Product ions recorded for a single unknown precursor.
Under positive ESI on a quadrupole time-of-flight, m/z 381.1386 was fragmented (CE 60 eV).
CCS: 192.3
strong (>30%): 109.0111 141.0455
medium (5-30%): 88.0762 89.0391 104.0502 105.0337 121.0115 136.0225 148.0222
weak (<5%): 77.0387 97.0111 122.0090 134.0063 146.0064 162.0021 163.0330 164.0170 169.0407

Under [M+H]+, neutral M equals 381.1386 - 1.0073 = 380.1313 Da.
We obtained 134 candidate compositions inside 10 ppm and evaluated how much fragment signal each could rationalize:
C11H22FN8O2PS +1.4 ppm, 100%
C17H21FN4O3S -1.4 ppm, 100%
C20H20N4O2S +1.6 ppm, 100%
C18H25N2O3PS -2.7 ppm, 100%
Coverage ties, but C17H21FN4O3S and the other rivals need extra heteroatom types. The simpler C20H20N4O2S is right (+1.6 ppm; RDBE 13).
Taking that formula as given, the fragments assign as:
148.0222 C8H6NS+, loss of C12H15N3O2
141.0455 C9H5N2+, loss of C11H16N2O2S
136.0225 C7H6NS+, loss of C13H15N3O2
134.0063 C7H4NS+, loss of C13H17N3O2
121.0115 C7H5S+, loss of C13H16N4O2
109.0111 C6H5S+, loss of C14H16N4O2
88.0762 C4H10NO+, loss of C16H11N3OS
Each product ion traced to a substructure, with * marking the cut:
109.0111 *CC(*)c1cccs1
88.0762 *N1CCOCC1
Compound: 5-{[2-(morpholin-4-yl)-2-(thiophen-2-yl)ethyl]amino}-2-phenyl-1,3-oxazole-4-carbonitrile. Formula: C20H20N4O2S. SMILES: N#Cc1nc(-c2ccccc2)oc1NCC(c1cccs1)N1CCOCC1.
